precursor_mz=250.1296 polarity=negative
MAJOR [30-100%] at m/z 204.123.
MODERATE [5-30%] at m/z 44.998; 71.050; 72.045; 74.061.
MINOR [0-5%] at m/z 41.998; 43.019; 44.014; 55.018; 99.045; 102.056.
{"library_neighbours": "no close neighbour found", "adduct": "[M+HCOO]-", "candidate_formulas": "C9H19NO4 (-0.1 ppm)", "formula": "C9H19NO4", "neutral_losses": "CH2O2 (formic acid from the adduct) to 204.123", "class": "Fatty Acyls / Fatty amides", "smiles": "CC(C)(CO)C(O)C(=O)NCCCO", "instrument": "Orbitrap ID-X", "collision_energy": "stepped or merged NCE 15/20/60"}
